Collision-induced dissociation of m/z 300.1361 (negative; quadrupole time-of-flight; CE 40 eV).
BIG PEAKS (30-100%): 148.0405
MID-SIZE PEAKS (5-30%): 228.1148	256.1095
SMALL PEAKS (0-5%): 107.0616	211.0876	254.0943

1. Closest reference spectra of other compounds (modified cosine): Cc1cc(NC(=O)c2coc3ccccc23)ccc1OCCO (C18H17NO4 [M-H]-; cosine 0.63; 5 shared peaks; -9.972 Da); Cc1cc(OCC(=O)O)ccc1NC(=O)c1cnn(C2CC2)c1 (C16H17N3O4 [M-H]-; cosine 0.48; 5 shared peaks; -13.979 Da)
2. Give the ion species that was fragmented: [M-H]-
3. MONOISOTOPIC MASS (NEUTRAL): 301.1426
4. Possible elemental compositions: C16H19N3O3 (+2.4 ppm), C8H23N5O5S (+4.6 ppm), C14H16FN7 (-5.8 ppm), C11H25FNO5P (-6.8 ppm), C16H22ClF2N (+8.3 ppm); 30 CHNOPSFCl formulas within 10 ppm
5. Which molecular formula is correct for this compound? C16H19N3O3
6. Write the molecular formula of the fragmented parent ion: C16H18N3O3-
7. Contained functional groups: amide, alcohol, benzene ring, pyrimidine
8. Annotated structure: Cc1cc(NC(=O)c2cc(C)nc(C)n2)cc(OCCO)c1
